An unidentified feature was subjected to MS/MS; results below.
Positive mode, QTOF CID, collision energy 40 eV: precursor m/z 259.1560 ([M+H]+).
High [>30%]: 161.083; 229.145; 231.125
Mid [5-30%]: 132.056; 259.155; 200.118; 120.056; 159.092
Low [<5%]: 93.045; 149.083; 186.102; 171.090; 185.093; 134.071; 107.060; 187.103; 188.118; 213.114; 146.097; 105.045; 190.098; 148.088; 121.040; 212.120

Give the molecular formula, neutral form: C14H18N4O. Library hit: 7-{2-methyl-7H-pyrrolo[2,3-d]pyrimidin-4-yl}-1-oxa-7-azaspiro[3.5]nonane. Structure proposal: Cc1nc(N2CCC3(CCO3)CC2)c2cc[nH]c2n1.
